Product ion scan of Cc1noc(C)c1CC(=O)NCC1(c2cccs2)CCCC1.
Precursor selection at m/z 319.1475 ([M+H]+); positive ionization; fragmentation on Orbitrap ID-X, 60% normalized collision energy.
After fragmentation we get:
{"msms": [[68.0496, 25, "C4H6N+"], [70.0653, 3, "C4H8N+"], [79.0544, 4, "C6H7+"], [81.0701, 20, "C6H9+"], [82.0653, 11, "C5H8N+"], [91.0545, 4], [97.0109, 100, "C5H5S+"], [98.0966, 8, "C6H12N+"], [110.0604, 56, "C6H8NO+"], [120.0448, 4, "C7H6NO+"], [138.0555, 21, "C7H8NO2+"]]}
